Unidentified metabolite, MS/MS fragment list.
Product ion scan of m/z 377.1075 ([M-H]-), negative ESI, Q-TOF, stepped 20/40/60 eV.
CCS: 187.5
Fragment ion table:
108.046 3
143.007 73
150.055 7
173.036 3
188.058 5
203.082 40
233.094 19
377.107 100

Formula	C19H20ClFN2O3
Groups	amide; benzene ring; pyridine; aryl fluoride; aryl chloride
Smiles	Cn1cc(C(=O)NC2(Cc3ccc(F)cc3Cl)CCOCC2)ccc1=O
